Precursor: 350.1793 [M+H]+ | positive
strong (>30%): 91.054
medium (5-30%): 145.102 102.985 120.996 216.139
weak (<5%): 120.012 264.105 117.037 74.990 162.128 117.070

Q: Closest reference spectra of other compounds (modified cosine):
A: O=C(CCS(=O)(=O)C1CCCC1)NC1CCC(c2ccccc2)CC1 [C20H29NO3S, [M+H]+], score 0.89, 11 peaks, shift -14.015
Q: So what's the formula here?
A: C19H27NO3S
Q: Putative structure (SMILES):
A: O=C(CCS(=O)(=O)C1CCCC1)NCC1(c2ccccc2)CCC1
Q: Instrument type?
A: Bruker timsTOF Pro 2
Q: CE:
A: 40 eV
Q: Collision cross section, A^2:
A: 186.8
